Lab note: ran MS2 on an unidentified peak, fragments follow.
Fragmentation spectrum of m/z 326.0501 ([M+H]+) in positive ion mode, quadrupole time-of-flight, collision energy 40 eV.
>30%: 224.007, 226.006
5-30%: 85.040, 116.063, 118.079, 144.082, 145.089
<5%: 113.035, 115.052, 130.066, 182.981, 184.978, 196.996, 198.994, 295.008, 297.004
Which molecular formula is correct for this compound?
C13H16BrN3O2
Give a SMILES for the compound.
CNC(=O)NC(=O)CN1CCc2cc(Br)ccc2C1
Name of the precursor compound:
1-[2-(6-bromo-1,2,3,4-tetrahydroisoquinolin-2-yl)acetyl]-3-methylurea
